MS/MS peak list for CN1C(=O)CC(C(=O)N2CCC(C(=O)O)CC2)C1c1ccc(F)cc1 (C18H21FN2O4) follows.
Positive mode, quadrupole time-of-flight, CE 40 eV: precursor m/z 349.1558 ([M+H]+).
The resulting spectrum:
mz_array: [84.0806, 112.0769, 135.0611, 138.0721, 156.0640, 156.0679, 192.0818, 220.0779, 236.1094]
intensity_array: [41, 21, 98, 999, 23, 53, 38, 77, 50]
label: ["C5H10N+", "C6H10NO+", "C9H8F+", "C8H9FN+", null, null, "C11H11FNO+", "C12H11FNO2+", "C13H15FNO2+"]
Collision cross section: 207.0
